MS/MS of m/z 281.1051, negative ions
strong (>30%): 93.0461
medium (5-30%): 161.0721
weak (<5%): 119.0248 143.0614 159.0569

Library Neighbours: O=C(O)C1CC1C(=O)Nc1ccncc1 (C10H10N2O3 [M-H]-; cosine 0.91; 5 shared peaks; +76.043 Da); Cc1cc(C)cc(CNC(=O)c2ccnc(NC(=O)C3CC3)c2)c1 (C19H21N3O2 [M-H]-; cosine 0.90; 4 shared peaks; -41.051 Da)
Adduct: [M-H]-
Candidate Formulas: C7H16ClFN8O (+1.5 ppm), C15H14N4O2 (+2.5 ppm), C14H19ClN2O2 (-4.0 ppm), C11H22O6S (-4.7 ppm); 26 CHNOPSFCl formulas within 10 ppm
Formula: C15H14N4O2
Rdbe: 11
Smiles: O=C(Nc1cccnc1)C1(C(=O)Nc2cccnc2)CC1
Name: N'1,N1-bis(pyridin-3-yl)cyclopropane-1,1-dicarboxamide
Instrument: Bruker timsTOF Pro 2
Collision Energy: 40 eV
Ccs: 165.3
